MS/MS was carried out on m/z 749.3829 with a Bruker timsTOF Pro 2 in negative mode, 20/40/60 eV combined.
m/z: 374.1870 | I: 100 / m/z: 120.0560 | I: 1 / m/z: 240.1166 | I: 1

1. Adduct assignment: [2M-H]-
2. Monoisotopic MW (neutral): 375.1947
3. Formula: C23H25N3O2
4. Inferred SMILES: COc1ccc(C(C)C(=O)Nc2c(C)c(C3CC3)nn2-c2ccccc2)cc1
